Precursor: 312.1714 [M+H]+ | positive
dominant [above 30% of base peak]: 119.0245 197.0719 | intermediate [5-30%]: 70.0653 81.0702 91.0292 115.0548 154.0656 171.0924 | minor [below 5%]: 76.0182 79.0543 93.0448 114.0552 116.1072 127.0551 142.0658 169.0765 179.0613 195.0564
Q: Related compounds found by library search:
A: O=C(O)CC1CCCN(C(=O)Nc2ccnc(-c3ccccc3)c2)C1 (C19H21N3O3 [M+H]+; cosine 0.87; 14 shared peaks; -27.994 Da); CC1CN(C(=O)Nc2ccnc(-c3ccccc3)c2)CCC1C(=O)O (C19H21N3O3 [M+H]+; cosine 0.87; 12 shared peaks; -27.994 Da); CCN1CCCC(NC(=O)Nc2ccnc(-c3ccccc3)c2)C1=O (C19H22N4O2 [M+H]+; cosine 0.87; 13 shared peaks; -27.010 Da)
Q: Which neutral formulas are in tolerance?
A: C18H21N3O2 (+2.4 ppm), C8H19F2N9O2 (+3.7 ppm), C12H23F2N3O4 (-4.9 ppm), C11H18FN9O (+7.4 ppm); 24 CHNOPSFCl formulas within 10 ppm
Q: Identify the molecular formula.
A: C18H21N3O2
Q: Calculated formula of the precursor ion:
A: C18H22N3O2+
Q: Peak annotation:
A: 197.0719 C12H9N2O+, 171.0924 C11H11N2+, 119.0245 C6H3N2O+, 91.0292 C5H3N2+, 70.0653 C4H8N+
Q: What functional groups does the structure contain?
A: alcohol, urea, benzene ring, pyridine, pyrrolidine
Q: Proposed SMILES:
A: O=C(Nc1ccnc(-c2ccccc2)c1)N1CCCC1CCO
Q: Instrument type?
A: Bruker timsTOF Pro 2
Q: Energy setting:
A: 60 eV
Q: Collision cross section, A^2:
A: 177.8
